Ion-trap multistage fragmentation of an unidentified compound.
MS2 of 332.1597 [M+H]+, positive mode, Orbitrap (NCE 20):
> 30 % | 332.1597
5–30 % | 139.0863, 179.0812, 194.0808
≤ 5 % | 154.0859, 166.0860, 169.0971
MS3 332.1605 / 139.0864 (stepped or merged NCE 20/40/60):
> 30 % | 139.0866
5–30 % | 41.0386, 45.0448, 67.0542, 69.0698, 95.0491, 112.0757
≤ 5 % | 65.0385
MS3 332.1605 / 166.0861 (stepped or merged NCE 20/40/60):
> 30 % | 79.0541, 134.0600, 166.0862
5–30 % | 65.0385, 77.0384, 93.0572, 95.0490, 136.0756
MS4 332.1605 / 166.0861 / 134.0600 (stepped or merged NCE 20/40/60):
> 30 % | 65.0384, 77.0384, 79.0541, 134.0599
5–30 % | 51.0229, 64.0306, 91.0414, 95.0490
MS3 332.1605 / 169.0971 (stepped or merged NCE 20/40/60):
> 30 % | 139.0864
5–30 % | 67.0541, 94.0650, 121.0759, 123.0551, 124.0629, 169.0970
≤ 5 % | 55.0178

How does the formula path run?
C17H22N3O4+, minus C10H11NO3 gives C7H11N2O+
C17H22N3O4+, minus C8H10N2O2 gives C9H12NO2+, minus CH4O gives C8H8NO+
FORMULA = C17H21N3O4
SMILES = N(C(=O)Cn1cnc(C(C)C)cc1=O)c1cc(OC)cc(OC)c1
